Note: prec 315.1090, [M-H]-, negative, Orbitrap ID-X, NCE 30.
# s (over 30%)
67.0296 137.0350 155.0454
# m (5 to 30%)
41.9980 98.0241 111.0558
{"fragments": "155.0454 C6H7N2O3-; 137.0350 C6H5N2O2-; 98.0241 C4H4NO2-; 67.0296 C3H3N2-; 41.9980 CNO-", "diagnostic_ions": "41.9980 = cyanate", "formula": "C15H16N4O4", "smiles": "O=C(CN1C(=O)CCC1=O)NCC(c1ccco1)n1cccn1"}
